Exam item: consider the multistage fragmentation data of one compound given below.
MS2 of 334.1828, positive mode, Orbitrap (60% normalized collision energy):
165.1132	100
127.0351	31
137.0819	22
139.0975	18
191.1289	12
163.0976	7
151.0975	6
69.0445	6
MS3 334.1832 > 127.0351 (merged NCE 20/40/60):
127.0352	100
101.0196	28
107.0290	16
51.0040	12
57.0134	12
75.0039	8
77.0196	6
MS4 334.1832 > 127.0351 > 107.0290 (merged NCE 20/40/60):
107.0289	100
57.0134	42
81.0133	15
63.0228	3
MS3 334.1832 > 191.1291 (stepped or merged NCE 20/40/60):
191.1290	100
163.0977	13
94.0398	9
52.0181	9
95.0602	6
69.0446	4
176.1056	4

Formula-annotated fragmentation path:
C17H22F2N5+ -(C10H17N5)-> C7H5F2+ -(FH)-> C7H4F+
C17H22F2N5+ -(C7H7F2N)-> C10H15N4+
What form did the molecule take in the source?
[M+H]+
What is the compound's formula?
C17H21F2N5
Putative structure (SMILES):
CCNc1ccnc(N2CCN(Cc3ccc(F)c(F)c3)CC2)n1
Title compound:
2-{4-[(3,4-difluorophenyl)methyl]piperazin-1-yl}-N-ethylpyrimidin-4-amine
